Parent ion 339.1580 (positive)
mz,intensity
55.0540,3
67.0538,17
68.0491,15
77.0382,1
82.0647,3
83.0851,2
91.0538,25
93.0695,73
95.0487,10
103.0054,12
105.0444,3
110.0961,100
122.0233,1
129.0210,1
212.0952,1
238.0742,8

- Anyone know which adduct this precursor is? [M+H]+
- Which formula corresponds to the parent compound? C16H23ClN4O2
- Fragment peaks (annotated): 110.0961 C7H12N+, 93.0695 C7H9+, 91.0538 C7H7+, 68.0491 C4H6N+, 67.0538 C5H7+
- Substructures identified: urea, piperidine, pyrrolidine, pyrazole, aryl chloride
- Suggested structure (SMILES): O=C(NC1CCOCC1)N1C2CCC1CC(n1cc(Cl)cn1)C2
- MS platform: Orbitrap ID-X
- Which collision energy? NCE 60
